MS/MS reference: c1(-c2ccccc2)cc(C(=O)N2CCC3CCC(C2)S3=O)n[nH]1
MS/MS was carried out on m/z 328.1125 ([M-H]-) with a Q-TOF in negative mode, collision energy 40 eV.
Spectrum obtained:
(85.012,10) C4H5S-
(111.027,6) C6H7S-
(143.062,100) C9H7N2-
(170.049,7) C10H6N2O-
(186.068,49) C10H8N3O-
(198.067,9) C11H8N3O-
(210.067,20) C12H8N3O-
(212.083,38) C12H10N3O-
(224.084,54) C13H10N3O-
(276.114,17)
(278.130,26) C17H16N3O-
(280.146,22) C17H18N3O-
Collision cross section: 181.3
